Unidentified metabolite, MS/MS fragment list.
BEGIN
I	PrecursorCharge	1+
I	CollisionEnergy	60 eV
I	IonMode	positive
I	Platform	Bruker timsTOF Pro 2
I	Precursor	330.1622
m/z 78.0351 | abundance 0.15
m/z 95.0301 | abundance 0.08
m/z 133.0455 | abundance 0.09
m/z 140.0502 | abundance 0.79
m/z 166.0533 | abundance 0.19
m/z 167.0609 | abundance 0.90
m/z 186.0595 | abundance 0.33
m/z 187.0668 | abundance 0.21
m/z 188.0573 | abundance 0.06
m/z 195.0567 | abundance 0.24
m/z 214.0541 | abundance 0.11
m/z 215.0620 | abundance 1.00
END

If [M+H]+ is correct, the neutral compound is 330.1622 - 1.0073 = 329.1549 Da.
Formula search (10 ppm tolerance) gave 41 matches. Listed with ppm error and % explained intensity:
C9H22F2N7O2P +2.6 ppm, 78%
C18H20FN3O2 +2.9 ppm, 100%
C21H19N3O +6.4 ppm, 78%
m/z 186.0595: C11H7FN2+ (C18H20FN3O2); unassigned (C21H19N3O).
Formula C18H20FN3O2 matches the most product ion signal (+2.9 ppm, 10 rings plus double bonds).
Which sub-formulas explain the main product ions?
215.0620 C12H8FN2O+, loss of C6H13NO
214.0541 C12H7FN2O+, loss of C6H14NO
187.0668 C11H8FN2+, loss of C7H13NO2
186.0595 C11H7FN2+, loss of C7H14NO2
167.0609 C11H7N2+, loss of C7H14FNO2
Thus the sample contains 3-[(2R,6S)-2,6-dimethylmorpholine-4-carbonyl]-N-(2-fluorophenyl)pyridin-2-amine (C18H20FN3O2), drawn as CC1CN(C(=O)c2cccnc2Nc2ccccc2F)CC(C)O1.
